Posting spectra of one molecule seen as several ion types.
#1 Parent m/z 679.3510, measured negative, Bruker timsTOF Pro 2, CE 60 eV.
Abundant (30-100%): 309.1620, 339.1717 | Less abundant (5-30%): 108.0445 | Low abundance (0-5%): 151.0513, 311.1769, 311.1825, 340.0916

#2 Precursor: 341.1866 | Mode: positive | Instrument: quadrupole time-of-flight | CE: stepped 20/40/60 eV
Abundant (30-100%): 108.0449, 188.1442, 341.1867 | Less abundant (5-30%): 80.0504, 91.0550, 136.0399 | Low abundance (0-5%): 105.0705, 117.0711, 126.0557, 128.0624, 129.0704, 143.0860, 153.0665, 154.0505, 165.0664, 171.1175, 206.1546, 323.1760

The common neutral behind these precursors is 340.1791 from 679.3510 as [2M-H]-, 340.1793 from 341.1866 as [M+H]+.
{"formula": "C20H24N2O3", "fragments": "from the [M+H]+ precursor, 188.1442 C13H18N+; 136.0399 C7H6NO2+; 108.0449 C6H6NO+; 91.0550 C7H7+; 80.0504 C5H6N+", "smiles": "Cc1cc(O)nc(C(=O)N2CCC(CO)(Cc3ccccc3)CC2)c1", "name": "6-[4-benzyl-4-(hydroxymethyl)piperidine-1-carbonyl]-4-methylpyridin-2-ol"}
